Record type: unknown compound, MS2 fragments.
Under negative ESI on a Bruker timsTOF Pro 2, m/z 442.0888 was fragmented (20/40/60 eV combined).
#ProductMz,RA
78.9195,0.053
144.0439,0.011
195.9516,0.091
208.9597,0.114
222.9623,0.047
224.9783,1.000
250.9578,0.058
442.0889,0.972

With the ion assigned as [M-H]-, the free molecule has mass 442.0888 + 1.0073 = 443.0961.
Elemental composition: C20H22BrN5O2, +0.9 ppm, RDBE 12.
Assign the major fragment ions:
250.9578 C8H4BrN4O-, loss of C12H17NO
224.9783 C7H6BrN4-, loss of C13H15NO2
222.9623 C7H4BrN4-, loss of C13H17NO2
195.9516 C6H3BrN3-, loss of C14H18N2O2
78.9195 Br-, loss of C20H21N5O2; bromide
Conclusion: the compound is O=C(NCc1nc2ncc(Br)cc2[nH]1)C(c1ccccc1)N1CCC(O)CC1, formula C20H22BrN5O2.
